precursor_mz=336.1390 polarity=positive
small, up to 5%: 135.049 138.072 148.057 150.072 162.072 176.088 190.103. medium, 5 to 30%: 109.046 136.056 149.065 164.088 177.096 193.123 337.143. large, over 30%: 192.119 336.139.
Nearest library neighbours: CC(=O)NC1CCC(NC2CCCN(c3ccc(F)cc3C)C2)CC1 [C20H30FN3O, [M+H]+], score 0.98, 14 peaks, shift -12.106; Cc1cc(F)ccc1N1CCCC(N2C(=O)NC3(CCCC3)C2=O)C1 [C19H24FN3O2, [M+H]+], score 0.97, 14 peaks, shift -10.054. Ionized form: [M+H]+. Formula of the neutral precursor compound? C16H19ClFN5. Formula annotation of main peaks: 192.119 C12H15FN+; 177.096 C11H12FN+; 164.088 C10H11FN+; 136.056 C8H7FN+; 109.046 C7H6F+. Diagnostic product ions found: 109.046 = fluorobenzyl. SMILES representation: n1cnc(NC2CCCN(c3ccc(F)cc3C)C2)c(Cl)c1N. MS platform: Bruker timsTOF Pro 2. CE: 20/40/60 eV combined. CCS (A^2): 181.3.
